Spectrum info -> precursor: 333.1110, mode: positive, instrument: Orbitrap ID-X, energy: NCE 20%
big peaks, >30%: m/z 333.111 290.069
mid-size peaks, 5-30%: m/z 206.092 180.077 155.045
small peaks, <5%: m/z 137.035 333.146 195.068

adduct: [M+H]+
formula: C16H17ClN4O2
rdbe: 10
groups: amide, aniline nitrogen, benzene ring, piperazine, aryl chloride
smiles: Cn1nc(C(=O)N2CCN(c3ccccc3Cl)CC2)ccc1=O
